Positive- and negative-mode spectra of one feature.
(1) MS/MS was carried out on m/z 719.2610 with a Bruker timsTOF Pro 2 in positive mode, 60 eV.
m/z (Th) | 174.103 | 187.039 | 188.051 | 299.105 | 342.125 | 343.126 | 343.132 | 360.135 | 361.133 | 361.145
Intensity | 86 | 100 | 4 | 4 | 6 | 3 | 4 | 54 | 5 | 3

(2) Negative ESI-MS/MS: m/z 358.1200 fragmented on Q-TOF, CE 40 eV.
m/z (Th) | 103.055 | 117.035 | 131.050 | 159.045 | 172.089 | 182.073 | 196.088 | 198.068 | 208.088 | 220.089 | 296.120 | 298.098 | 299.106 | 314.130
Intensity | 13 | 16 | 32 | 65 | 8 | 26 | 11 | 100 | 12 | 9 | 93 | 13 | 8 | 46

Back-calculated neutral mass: 359.1269 from 719.2610 as [2M+H]+; 359.1273 from 358.1200 as [M-H]-.
What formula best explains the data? C21H17N3O3
MS2 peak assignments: from the [2M+H]+ precursor, 360.135 C21H18N3O3+, 342.125 C21H16N3O2+, 187.039 C11H7O3+, 174.103 C10H12N3+
Annotation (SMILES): c1ccc2c(C)c(C(=O)Nc3cc(-c4ncc[nH]4)ccc3C)c(=O)oc2c1
